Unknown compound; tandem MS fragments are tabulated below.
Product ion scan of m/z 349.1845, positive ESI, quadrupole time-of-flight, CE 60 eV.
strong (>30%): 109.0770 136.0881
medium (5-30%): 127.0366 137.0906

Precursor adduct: [M+H]+
Provide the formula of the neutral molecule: C18H22F2N4O
What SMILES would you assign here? CCCN(Cc1ccc(F)cc1F)C(=O)C1NCCc2c1cnn2C
Which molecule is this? N-[(2,4-difluorophenyl)methyl]-1-methyl-N-propyl-1H,4H,5H,6H,7H-pyrazolo[4,3-c]pyridine-4-carboxamide
